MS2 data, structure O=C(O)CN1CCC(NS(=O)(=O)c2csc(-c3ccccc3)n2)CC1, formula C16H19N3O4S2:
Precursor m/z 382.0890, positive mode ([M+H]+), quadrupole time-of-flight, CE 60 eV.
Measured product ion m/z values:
96.0808 <1.00>
160.0220 <0.82>
121.0107 <0.43>
114.0550 <0.42>
83.0726 <0.34>
111.0918 <0.30>
88.0388 <0.25>
68.0489 <0.23>
241.0097 <0.23>
142.0863 <0.21>
82.0648 <0.20>
86.0599 <0.19>
114.0915 <0.14>
85.0645 <0.12>
162.0379 <0.10>
116.0494 <0.10>
84.0806 <0.09>
80.0497 <0.08>
70.0649 <0.08>
133.0112 <0.07>
